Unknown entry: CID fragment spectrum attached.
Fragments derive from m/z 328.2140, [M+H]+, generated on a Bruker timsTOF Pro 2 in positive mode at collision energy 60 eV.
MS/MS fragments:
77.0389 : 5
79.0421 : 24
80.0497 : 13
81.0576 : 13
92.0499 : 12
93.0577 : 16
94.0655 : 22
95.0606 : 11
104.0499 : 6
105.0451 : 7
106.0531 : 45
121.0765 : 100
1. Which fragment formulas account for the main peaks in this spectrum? 121.0765 C7H9N2+; 106.0531 C6H6N2+; 94.0655 C6H8N+; 93.0577 C6H7N+; 79.0421 C5H5N+
2. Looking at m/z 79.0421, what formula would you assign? C5H5N+
3. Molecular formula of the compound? C18H25N5O
4. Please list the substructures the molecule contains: amide; pyridine; piperidine; pyrazole
5. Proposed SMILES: CCn1cc(C2CCN(C(=O)c3cc(N(C)C)ccn3)CC2)cn1
6. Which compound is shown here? 2-[4-(1-ethyl-1H-pyrazol-4-yl)piperidine-1-carbonyl]-N,N-dimethylpyridin-4-amine
